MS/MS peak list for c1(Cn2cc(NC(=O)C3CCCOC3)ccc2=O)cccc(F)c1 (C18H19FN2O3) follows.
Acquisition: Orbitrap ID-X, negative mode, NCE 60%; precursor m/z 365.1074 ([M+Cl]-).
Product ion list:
strong (>30%): 135.0195 [C6H3N2O2-]
medium (5-30%): 108.0324 [C5H4N2O-] 220.0846 [C11H12N2O3-]
